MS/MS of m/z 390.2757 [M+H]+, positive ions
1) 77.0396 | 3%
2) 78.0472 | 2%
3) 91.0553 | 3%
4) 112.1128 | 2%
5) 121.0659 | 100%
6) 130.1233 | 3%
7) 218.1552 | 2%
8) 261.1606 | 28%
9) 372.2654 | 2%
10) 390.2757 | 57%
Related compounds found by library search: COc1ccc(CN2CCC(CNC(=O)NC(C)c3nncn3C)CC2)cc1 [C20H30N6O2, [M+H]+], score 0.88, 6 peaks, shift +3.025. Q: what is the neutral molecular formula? C22H35N3O3. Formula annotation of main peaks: 261.1606 C15H21N2O2+, 130.1233 C7H16NO+, 121.0659 C8H9O+, 91.0553 C7H7+. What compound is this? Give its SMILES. COc1ccc(CN2CCC(CNC(=O)N3CCCC3C(C)(C)O)CC2)cc1. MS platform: Bruker timsTOF Pro 2. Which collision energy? stepped 20/40/60 eV. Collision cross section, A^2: 198.3.
